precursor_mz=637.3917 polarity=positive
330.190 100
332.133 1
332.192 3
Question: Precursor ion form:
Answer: [2M+Na]+
Question: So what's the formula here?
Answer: C15H25N5O2
Question: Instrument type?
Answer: Bruker timsTOF Pro 2
Question: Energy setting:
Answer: 20 eV
Question: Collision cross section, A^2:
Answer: 250.3
